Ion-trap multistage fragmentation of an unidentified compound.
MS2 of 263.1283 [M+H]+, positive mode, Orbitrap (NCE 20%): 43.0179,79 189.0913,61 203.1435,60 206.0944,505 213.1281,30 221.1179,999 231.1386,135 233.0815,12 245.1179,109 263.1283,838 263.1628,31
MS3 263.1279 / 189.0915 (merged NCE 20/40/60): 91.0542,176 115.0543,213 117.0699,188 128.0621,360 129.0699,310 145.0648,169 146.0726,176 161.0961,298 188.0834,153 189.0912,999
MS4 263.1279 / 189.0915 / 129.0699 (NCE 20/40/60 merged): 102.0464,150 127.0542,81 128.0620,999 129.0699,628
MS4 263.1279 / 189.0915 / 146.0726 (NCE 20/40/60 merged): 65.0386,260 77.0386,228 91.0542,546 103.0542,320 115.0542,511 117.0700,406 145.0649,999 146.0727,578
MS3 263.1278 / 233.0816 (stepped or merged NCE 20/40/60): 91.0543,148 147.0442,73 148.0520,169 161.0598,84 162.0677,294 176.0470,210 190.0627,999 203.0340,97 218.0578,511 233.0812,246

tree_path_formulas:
C15H19O4+, minus C3H6O2 gives C12H13O2+, minus C2H4O2 gives C10H9+
C15H19O4+, minus C3H6O2 gives C12H13O2+, minus C2H3O gives C10H10O+
C15H19O4+, minus C2H6 gives C13H13O4+
{"formula": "C15H18O4", "smiles": "O(C)c1cc(C(C)=O)c(OC)c2c1OC(C)(C)C=C2"}
